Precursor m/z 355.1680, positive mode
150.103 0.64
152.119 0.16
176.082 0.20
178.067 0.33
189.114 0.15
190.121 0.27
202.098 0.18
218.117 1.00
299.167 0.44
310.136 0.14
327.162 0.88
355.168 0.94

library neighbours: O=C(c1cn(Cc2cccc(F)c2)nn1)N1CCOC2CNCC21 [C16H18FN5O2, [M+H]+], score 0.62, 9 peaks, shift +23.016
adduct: [M+H]+
neutral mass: 354.1604
formula: C18H19FN6O
fragments: 176.082 C9H10N3O+, 152.119 C8H14N3+, 150.103 C8H12N3+
smiles: O=C(c1cn(Cc2cccc(F)c2)nn1)N1CCCC(c2ccn[nH]2)C1
instrument: Bruker timsTOF Pro 2
collision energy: 20 eV
ccs: 187.6
